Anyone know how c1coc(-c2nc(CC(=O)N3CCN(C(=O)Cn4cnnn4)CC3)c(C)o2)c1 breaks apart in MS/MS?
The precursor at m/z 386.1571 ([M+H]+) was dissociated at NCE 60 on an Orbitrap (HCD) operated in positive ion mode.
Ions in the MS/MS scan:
> 30 %: m/z 69.033 [C4H5O+]	94.029 [C5H4NO+]	95.013	162.055 [C9H8NO2+]
5–30 %: m/z 43.018 [C2H3O+]	56.049 [C3H6N+]	70.065 [C4H8N+]	85.076 [C4H9N2+]	87.092 [C4H11N2+]	97.028	112.087	190.050 [C10H8NO3+]
